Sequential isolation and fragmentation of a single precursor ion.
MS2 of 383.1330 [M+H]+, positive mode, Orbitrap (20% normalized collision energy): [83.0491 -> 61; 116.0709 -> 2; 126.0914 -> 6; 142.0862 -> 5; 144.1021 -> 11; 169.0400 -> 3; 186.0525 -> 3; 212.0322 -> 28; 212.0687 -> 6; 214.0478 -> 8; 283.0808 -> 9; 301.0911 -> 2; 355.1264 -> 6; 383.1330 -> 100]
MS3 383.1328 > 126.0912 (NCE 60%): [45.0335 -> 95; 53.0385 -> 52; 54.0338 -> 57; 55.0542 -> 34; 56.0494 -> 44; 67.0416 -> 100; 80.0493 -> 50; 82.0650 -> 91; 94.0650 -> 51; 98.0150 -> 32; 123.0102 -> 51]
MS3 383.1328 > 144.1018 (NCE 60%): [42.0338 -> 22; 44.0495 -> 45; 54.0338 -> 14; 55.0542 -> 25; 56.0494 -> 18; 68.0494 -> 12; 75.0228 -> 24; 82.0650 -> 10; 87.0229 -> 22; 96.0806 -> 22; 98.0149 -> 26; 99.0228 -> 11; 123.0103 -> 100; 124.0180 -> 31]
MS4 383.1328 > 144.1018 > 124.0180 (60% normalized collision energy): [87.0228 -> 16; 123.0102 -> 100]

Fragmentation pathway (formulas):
C17H18F3N4O3+ -(C10H6F3N3O2)-> C7H12NO+
C17H18F3N4O3+ -(C10H4F3N3O)-> C7H14NO2+
Q: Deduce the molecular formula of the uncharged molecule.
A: C17H17F3N4O3
Q: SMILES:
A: C(F)(F)(F)c1cccc(-n2cc(C(=O)N3CCOCC34CCOC4)nn2)c1
